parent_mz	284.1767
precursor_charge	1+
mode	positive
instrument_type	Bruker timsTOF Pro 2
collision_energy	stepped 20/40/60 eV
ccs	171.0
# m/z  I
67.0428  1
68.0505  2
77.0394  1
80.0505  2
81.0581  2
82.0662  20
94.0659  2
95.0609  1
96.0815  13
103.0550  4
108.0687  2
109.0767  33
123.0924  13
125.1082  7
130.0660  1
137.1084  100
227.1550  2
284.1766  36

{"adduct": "[M+H]+", "formula": "C17H21N3O", "smiles": "CCn1nc(C)c(CNC(=O)C2Cc3ccccc32)c1C"}
